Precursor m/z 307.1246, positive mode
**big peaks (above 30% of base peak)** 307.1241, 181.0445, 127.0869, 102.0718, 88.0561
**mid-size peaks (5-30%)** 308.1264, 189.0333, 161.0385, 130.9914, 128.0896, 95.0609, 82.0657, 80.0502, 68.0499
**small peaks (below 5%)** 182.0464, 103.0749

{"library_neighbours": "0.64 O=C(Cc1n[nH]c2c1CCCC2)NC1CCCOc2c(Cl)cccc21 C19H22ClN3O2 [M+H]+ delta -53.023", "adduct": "[M+H]+", "candidate_formulas": "C11H19FN4O3S (+3.7 ppm), C18H20ClFO (-4.4 ppm), C15H21ClF2O2 (-8.1 ppm), C10H18F4N2O4 (-9.6 ppm); 40 CHNOPSFCl formulas within 10 ppm", "formula": "C11H19FN4O3S", "groups": "methoxy; secondary amine; sulfonamide; pyrrolidine; pyrazole", "smiles": "COCCn1cc(S(=O)(=O)NCC2CC(F)CN2)cn1", "instrument": "Bruker timsTOF Pro 2", "collision_energy": "20/40/60 eV combined", "ccs": "173.0"}
